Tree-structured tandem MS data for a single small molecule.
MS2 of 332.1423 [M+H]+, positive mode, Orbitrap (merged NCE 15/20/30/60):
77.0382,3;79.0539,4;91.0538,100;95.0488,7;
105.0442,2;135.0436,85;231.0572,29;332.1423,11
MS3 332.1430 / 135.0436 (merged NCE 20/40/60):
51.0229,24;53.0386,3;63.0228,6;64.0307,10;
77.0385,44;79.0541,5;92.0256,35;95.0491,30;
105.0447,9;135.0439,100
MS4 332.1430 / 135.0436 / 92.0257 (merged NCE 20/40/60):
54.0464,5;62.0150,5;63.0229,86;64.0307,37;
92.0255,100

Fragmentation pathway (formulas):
C17H22N3O2S+, minus C9H15N3S gives C8H7O2+, minus C2H3O gives C6H4O+
FORMULA	C17H21N3O2S
SMILES	CCc1nnc(C2CCN(C(=O)c3ccccc3OC)CC2)s1
